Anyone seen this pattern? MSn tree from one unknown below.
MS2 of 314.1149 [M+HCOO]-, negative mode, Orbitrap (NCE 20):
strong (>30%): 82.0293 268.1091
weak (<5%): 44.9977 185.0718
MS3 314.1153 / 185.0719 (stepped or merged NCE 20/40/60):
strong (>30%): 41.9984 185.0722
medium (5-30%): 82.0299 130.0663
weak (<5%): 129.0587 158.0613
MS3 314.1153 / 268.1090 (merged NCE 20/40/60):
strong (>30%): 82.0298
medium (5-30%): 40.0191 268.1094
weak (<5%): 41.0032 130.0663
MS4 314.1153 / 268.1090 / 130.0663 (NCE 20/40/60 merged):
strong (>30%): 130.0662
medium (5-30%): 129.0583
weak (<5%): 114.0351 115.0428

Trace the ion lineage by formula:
C16H16N3O4-, minus C5H7NO3 gives C11H9N2O-
C16H16N3O4-, minus CH2O2 gives C15H14N3O2-, minus C6H6N2O2 gives C9H8N-
{"formula": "C15H15N3O2", "smiles": "Cc1ccc2[nH]c(C(=O)NCc3cc(C)on3)cc2c1"}
